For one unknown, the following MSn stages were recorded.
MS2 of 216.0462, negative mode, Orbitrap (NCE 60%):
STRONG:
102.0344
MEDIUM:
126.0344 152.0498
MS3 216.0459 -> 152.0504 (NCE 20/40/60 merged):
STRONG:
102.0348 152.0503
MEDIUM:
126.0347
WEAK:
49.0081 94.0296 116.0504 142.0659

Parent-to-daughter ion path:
C12H7FNO2- -(CHFO2)-> C11H6N-
Ion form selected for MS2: [M-H]-
MolecularFormula: C12H8FNO2
Resolved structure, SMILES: O=C(O)c1ccc(-c2ccncc2)c(F)c1
